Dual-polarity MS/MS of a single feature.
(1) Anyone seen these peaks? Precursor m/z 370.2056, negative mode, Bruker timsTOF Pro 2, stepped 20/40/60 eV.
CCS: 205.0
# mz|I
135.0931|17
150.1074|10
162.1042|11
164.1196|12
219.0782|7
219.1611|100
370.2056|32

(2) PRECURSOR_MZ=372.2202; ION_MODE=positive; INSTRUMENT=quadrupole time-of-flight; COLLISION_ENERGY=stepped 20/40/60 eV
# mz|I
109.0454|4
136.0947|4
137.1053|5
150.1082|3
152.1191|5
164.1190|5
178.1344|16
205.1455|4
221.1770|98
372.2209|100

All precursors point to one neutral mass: 371.2129 from 370.2056 as [M-H]-, 371.2129 from 372.2202 as [M+H]+.
1. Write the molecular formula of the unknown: C20H26FN5O
2. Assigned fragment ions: from the [M-H]- precursor, 219.1611 C12H19N4-; 164.1196 C9H14N3-; 135.0931 C8H11N2-
3. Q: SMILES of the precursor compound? Cc1cc(N2CCN(C(=O)NCc3ccc(F)cc3)CC2)nc(C(C)C)n1
